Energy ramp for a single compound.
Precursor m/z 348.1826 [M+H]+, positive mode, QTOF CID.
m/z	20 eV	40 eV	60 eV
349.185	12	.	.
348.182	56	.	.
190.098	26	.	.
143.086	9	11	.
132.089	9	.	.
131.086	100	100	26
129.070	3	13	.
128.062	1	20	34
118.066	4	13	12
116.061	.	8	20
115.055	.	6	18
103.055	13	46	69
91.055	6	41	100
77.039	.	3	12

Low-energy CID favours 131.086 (C10H11+), whereas high-energy CID favours 91.055 (C7H7+).
- Composition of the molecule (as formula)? C20H21N5O
- State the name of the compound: 2-[5-(4-methylphenyl)-2H-1,2,3,4-tetrazol-2-yl]-N-[(1-phenylcyclopropyl)methyl]acetamide
- In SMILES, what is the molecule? c1ccccc1C1(CNC(=O)Cn2nnc(-c3ccc(C)cc3)n2)CC1
